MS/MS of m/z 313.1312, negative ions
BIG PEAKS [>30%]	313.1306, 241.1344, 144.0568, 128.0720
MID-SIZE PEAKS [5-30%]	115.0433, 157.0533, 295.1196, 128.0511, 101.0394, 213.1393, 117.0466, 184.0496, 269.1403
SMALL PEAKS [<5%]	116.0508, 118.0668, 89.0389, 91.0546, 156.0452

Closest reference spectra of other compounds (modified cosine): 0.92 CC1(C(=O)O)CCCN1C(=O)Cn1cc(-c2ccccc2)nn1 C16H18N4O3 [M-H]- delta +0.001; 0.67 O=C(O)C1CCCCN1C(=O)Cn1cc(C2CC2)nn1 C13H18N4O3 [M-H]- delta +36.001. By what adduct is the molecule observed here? [M-H]-. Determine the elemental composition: C16H18N4O3. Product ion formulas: 295.1196 C16H15N4O2-; 144.0568 C8H6N3-; 128.0720 C6H10NO2-. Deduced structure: O=C(O)C1CCCCN1C(=O)Cn1cc(-c2ccccc2)nn1. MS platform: Bruker timsTOF Pro 2. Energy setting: stepped 20/40/60 eV. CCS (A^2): 178.7.
